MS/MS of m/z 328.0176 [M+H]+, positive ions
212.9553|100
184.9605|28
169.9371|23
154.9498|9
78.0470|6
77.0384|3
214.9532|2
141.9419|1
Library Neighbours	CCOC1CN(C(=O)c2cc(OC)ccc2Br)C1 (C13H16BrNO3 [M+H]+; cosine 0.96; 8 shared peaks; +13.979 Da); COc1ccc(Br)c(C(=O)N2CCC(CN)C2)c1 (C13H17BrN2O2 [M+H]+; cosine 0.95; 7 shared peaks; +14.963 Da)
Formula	C13H14BrNO4
Precursor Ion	C13H15BrNO4+
Rdbe	7
Smiles	COc1ccc(Br)c(C(=O)N(CC(=O)O)C2CC2)c1
Name	2-[1-(2-bromo-5-methoxyphenyl)-N-cyclopropylformamido]acetic acid
Instrument	Bruker timsTOF Pro 2
Collision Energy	stepped 20/40/60 eV
Ccs	159.2
